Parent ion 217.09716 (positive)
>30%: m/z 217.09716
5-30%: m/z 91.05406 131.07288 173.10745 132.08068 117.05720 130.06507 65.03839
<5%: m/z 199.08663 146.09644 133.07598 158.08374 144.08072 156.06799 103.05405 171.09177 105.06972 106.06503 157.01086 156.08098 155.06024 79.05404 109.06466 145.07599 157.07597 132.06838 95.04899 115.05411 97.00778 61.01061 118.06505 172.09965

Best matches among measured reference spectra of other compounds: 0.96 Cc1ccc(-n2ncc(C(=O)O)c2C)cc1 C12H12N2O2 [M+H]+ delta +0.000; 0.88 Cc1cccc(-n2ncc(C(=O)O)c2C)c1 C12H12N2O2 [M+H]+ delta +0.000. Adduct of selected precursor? [M+H]+. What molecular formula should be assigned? C12H12N2O2. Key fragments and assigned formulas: 199.08663 C12H11N2O+, 173.10745 C11H13N2+, 91.05406 C7H7+. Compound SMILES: Cc1ccccc1-n1ncc(C(=O)O)c1C. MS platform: Orbitrap ID-X. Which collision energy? merged NCE 20/45/60.
